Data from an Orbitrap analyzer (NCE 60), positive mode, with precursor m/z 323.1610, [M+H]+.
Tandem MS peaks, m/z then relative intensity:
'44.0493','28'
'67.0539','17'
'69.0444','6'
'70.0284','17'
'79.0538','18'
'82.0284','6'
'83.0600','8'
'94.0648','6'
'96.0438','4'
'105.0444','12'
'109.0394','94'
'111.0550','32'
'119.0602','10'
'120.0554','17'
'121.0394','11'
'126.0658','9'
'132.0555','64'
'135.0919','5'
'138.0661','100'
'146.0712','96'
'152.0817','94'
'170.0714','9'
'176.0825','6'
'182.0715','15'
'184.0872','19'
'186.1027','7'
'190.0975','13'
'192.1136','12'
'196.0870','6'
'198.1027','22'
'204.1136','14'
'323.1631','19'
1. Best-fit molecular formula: C17H18N6O
2. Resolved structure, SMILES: COc1ccnc(N2CC3CN(c4ccc(C#N)cn4)CC3C2)n1
3. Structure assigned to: 6-[5-(4-methoxypyrimidin-2-yl)-octahydropyrrolo[3,4-c]pyrrol-2-yl]pyridine-3-carbonitrile
